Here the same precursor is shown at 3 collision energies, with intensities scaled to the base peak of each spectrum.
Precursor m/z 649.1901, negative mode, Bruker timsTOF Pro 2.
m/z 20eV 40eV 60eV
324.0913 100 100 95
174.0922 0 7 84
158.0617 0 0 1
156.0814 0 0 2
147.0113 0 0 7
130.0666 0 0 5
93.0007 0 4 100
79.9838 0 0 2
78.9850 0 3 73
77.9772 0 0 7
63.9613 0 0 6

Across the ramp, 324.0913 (C15H18NO5S-) is the base peak at the low end and 93.0007 (C2H5O2S-) at the high end.
Adduct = [2M-H]-
Fragments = 324.0913 C15H18NO5S-; 174.0922 C11H12NO-; 93.0007 C2H5O2S-; 78.9850 CH3O2S-
Formula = C15H19NO5S
Smiles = CS(=O)(=O)CCCC(=O)N1CCc2c(cccc2C(=O)O)C1
